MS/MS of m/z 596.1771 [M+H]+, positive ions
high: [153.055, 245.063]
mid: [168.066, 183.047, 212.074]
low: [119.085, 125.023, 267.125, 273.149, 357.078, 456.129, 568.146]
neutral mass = 595.1698
formula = C31H33NO7S2
fragments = 245.063 C14H13O2S+, 183.047 C9H11O2S+, 153.055 C8H9O3+
class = Biphenyls and derivatives
groups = ester, sulfone, sulfonamide, benzene ring, furan
smiles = CCOC(=O)c1ccc(CN(Cc2ccc(-c3cccc(S(C)(=O)=O)c3)cc2)S(=O)(=O)c2c(C)cc(C)cc2C)o1
instrument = Orbitrap ID-X
collision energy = NCE 15
